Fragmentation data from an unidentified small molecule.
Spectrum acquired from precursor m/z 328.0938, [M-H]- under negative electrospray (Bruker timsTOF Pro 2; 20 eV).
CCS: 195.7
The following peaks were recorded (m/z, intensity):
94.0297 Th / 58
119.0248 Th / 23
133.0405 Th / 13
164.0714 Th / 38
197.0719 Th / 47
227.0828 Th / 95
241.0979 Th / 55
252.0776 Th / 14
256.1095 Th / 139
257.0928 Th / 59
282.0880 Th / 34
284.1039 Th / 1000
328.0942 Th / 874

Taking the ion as [M-H]-, the neutral mass is 328.0938 + 1.0073 = 329.1011 Da.
Within 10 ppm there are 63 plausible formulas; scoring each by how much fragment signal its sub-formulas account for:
C16H15N3O5 -0.3 ppm, 100%
C14H17F2N3O2S +0.4 ppm, 99%
C8H17ClFN7O4 -1.2 ppm, 98%
C13H19ClF3NO3 +1.6 ppm, 92%
C9H21ClN5O4P -2.7 ppm, 95%
Tied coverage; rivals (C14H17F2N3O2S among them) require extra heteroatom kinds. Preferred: C16H15N3O5, -0.3 ppm, RDBE 11.
Breaking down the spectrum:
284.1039 C15H14N3O3-, loss of carbon dioxide (CO2)
257.0928 C14H13N2O3-, loss of C2HNO2
256.1095 C14H14N3O2-, loss of C2O3
227.0828 C13H11N2O2-, loss of C3H3NO3
197.0719 C12H9N2O-, loss of C4H5NO4
164.0714 C9H10NO2-, loss of C7H4N2O3
94.0297 C5H4NO-, loss of C11H10N2O4
Substructure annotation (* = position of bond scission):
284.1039 *CNC(=O)c1ccc(NC(=O)c2cc(OC)ccn2)cc1
257.0928 *C(=O)c1ccc(NC(=O)c2cc(OC)ccn2)cc1
256.1095 *CNC(=O)c1ccc(NC(=O)c2cc(*)ccn2)cc1
227.0828 *c1ccc(NC(=O)c2cc(OC)ccn2)cc1
What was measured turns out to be COc1ccnc(C(=O)Nc2ccc(C(=O)NCC(=O)O)cc2)c1, i.e. C16H15N3O5.
